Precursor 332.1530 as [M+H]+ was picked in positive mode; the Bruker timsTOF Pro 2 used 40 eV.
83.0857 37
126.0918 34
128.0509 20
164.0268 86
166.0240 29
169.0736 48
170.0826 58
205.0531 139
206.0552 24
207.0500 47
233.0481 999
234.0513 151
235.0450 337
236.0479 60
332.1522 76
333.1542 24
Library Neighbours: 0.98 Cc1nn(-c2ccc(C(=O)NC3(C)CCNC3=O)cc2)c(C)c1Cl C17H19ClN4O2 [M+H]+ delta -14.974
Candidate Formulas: C18H22ClN3O (+1.8 ppm), C16H27ClNO2P (-3.2 ppm), C10H26ClN5O3S (+3.7 ppm), C8H23ClFN9S (-3.8 ppm), C13H22ClF4N3 (+5.7 ppm); 44 CHNOPSFCl formulas within 10 ppm
Formula: C18H22ClN3O
Smiles: Cc1nn(-c2ccc(C(=O)N3CCC(C)CC3)cc2)c(C)c1Cl
